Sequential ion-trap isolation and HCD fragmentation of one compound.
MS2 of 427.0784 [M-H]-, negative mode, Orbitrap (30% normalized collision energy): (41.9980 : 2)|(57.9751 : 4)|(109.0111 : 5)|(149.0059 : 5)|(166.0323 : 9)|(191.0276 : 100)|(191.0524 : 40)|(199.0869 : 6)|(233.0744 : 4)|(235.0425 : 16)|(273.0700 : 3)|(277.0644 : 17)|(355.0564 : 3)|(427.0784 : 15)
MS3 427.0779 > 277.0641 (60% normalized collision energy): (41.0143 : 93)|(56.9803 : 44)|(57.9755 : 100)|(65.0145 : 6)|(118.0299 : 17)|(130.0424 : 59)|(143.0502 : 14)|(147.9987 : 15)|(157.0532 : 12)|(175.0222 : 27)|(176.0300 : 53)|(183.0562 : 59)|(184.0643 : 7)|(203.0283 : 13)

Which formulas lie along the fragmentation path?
C21H19N2O4S2- -(C8H6OS)-> C13H13N2O3S-
Formula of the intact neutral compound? C21H20N2O4S2. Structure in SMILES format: COc1ccc(-c2nc(NC(=O)CSc3ccccc3)sc2CCC(=O)O)cc1.
